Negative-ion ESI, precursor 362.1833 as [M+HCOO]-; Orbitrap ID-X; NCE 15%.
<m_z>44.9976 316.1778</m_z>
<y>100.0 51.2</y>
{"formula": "C16H23N5O2", "neutral_losses": "CH2O2 (formic acid from the adduct) to 316.1778", "smiles": "CC(C)(C)n1ncc2c(=O)n(CC(=O)NC3CCCC3)cnc21"}
